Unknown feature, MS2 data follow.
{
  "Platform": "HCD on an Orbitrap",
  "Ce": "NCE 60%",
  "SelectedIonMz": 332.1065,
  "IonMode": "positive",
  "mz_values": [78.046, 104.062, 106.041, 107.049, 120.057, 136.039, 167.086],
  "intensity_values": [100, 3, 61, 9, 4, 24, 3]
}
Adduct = [M+H]+
Precursor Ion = C16H18N3O3S+
Formula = C16H17N3O3S
Groups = nitro; thioether; benzene ring
Name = 2-[4-[(4-nitrophenyl)methoxy]phenyl]ethyl carbamimidothioate
Smiles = N=C(N)SCCc1ccc(OCc2ccc([N+](=O)[O-])cc2)cc1
